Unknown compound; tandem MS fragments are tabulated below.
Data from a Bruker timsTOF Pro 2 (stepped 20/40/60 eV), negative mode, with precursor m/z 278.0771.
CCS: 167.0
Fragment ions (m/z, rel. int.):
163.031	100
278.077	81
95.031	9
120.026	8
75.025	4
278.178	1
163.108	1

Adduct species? [M-H]-. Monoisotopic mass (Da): 279.0842. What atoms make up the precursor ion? C13H13FN3OS-. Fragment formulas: 120.026 C7H3FN-; 95.031 C6H4F-. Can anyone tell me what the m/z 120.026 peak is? C7H3FN-. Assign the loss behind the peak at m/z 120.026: C6H10N2OS. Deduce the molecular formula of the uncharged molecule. C13H14FN3OS. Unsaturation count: 8. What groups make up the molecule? amide; benzene ring; aryl fluoride. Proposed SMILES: CC(C)(C)c1nsc(NC(=O)c2cccc(F)c2)n1. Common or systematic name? N-(3-tert-butyl-1,2,4-thiadiazol-5-yl)-3-fluorobenzamide.
